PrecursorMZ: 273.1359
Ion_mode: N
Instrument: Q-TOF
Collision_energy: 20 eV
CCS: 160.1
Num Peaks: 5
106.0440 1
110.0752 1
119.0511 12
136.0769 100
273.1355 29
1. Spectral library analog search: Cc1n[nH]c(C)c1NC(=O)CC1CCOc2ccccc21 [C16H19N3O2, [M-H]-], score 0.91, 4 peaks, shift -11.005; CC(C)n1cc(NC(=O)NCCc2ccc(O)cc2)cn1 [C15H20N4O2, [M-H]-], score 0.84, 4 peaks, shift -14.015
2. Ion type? [M-H]-
3. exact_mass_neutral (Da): 274.1430
4. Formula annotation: C14H18N4O2
5. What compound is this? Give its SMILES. Cc1cc(NC(=O)NCCc2ccc(O)cc2)nn1C
